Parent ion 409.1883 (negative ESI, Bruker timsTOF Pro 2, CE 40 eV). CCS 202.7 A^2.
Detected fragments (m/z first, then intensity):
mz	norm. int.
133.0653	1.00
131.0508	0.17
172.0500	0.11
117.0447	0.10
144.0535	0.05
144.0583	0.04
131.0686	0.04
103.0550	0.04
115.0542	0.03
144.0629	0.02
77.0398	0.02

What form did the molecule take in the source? [M+HCOO]-
What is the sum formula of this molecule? C21H24N4O2
Number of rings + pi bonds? 12
SMILES: O=C(NCc1ccn2ccnc2c1)N1CCOC(CCc2ccccc2)C1
